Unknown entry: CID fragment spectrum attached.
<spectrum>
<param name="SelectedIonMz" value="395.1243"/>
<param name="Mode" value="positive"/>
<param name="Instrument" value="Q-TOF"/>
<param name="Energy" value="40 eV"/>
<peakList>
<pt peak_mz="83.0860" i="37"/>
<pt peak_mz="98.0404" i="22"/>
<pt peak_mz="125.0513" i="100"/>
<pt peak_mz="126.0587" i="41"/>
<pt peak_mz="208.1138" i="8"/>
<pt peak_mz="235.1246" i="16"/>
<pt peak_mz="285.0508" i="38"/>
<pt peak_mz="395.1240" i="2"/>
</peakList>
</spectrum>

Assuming [M+H]+, subtracting the adduct gives 395.1243 - 1.0073 = 394.1170 Da for the neutral.
Accurate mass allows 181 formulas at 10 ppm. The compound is C19H20F2N2O3S (+1.9 ppm, 10 rings plus double bonds).
Interpreting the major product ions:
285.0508 C12H11F2N2O2S+, loss of C7H10O
235.1246 C13H16FN2O+, loss of C6H5FO2S
208.1138 C12H15FNO+, loss of C7H6FNO2S
125.0513 C6H6FN2+, loss of C13H15FO3S
83.0860 C6H11+, loss of C13H10F2N2O3S
The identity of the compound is O=C(Nc1cc(NS(=O)(=O)c2cccc(F)c2)ccc1F)C1CCCCC1, formula C19H20F2N2O3S.
